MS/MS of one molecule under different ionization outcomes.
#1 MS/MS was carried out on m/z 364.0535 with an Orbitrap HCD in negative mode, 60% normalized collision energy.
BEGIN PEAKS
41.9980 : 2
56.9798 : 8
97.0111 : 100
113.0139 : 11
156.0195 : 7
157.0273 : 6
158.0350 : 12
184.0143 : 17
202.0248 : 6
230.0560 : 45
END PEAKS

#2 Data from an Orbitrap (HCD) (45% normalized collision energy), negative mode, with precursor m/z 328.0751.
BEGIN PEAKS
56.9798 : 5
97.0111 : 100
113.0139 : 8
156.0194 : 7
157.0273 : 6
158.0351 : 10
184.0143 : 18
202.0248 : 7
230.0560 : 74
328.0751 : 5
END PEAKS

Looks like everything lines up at 329.0841 from 364.0535 as [M+Cl]-; 329.0824 from 328.0751 as [M-H]- neutral.
Which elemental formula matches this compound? C16H15N3O3S
Annotated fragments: from the [M-H]- precursor, 230.0560 C11H8N3O3-, 184.0143 C9H2N3O2-, 158.0351 C8H4N3O-, 113.0139 C7HN2-, 97.0111 C5H5S-
Give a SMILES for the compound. CCOC(=O)c1cnn2ccc(NC(=O)c3cc(C)cs3)cc12
